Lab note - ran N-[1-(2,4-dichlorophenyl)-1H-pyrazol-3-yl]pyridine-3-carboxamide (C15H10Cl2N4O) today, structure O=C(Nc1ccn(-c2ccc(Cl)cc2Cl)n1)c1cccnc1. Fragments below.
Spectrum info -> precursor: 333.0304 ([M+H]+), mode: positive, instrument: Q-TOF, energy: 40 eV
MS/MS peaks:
30-100%	315.0200 [C15H9Cl2N4+] 80.0501 [C5H6N+] 253.9889 [C10H6Cl2N3O+] 176.0142
5-30%	78.0345 [C5H4N+] 106.0293 [C6H4NO+] 210.9831 [C9H5Cl2N2+]
